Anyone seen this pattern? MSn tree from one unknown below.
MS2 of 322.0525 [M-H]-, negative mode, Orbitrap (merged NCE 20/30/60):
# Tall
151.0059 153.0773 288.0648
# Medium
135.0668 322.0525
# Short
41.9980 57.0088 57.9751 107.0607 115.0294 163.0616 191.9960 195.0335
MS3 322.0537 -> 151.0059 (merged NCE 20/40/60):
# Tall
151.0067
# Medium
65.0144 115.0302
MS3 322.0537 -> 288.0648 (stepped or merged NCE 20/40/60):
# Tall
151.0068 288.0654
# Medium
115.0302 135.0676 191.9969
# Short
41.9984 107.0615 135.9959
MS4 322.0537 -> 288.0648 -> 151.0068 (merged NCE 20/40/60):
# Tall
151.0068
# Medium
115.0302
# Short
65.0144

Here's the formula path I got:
C13H13ClN5OS- -(H2S)-> C13H11ClN5O-
{"formula": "C13H14ClN5OS", "smiles": "Cc1nn(C)cc1C(=O)NNC(=S)Nc1ccc(Cl)cc1"}
